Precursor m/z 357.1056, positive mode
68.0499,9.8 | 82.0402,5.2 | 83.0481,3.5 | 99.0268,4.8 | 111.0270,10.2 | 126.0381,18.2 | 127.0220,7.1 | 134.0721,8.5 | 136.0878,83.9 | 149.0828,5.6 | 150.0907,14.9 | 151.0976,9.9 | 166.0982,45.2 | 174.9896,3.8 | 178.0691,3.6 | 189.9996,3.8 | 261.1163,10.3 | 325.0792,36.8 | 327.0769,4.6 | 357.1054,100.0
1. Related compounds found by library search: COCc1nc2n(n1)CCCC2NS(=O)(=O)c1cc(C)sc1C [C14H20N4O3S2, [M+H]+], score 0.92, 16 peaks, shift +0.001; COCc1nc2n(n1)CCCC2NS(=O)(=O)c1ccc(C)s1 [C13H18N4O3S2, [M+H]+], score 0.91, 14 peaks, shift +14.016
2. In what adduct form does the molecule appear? [M+H]+
3. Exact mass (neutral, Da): 356.0977
4. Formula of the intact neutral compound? C14H20N4O3S2
5. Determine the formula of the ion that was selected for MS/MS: C14H21N4O3S2+
6. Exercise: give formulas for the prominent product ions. 325.0792 C13H17N4O2S2+; 166.0982 C8H12N3O+; 136.0878 C7H10N3+
7. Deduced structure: COCc1nc2n(n1)CCCC2NS(=O)(=O)c1cc(C)c(C)s1
8. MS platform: Bruker timsTOF Pro 2
9. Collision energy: 20/40/60 eV combined
10. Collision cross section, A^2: 183.0
